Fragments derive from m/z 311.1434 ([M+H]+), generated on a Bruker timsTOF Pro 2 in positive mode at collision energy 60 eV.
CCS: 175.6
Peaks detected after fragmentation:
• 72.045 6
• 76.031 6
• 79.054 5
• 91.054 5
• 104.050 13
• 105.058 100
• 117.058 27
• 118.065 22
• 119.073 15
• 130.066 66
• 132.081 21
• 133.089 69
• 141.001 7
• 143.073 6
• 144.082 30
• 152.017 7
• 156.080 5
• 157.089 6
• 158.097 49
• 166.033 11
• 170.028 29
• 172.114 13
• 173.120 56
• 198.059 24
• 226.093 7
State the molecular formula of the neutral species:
C15H22N2O3S
Present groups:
amide, aniline nitrogen, benzene ring, piperidine
Annotated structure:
CCS(=O)(=O)c1ccc(N2CC(C(N)=O)CCC2C)cc1
